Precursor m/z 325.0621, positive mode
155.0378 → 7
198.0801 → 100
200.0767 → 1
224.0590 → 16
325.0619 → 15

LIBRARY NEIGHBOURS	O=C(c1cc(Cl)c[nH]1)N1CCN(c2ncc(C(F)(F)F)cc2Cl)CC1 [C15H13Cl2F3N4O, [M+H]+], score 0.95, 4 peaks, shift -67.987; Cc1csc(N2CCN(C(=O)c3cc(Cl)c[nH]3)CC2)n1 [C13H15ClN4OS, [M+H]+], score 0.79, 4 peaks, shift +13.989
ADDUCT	[M+H]+
CANDIDATE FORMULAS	C14H14Cl2N4O (+1.1 ppm), C7H11Cl2FN10 (+5.9 ppm), C9H16ClF3N2O3S (+8.0 ppm); 101 CHNOPSFCl formulas within 10 ppm
FORMULA	C14H14Cl2N4O
PRECURSOR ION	C14H15Cl2N4O+
SMILES	O=C(c1cc(Cl)c[nH]1)N1CCN(c2ncccc2Cl)CC1
NAME	1-(4-chloro-1H-pyrrole-2-carbonyl)-4-(3-chloropyridin-2-yl)piperazine
INSTRUMENT	Bruker timsTOF Pro 2
COLLISION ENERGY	20 eV
CCS	169.0
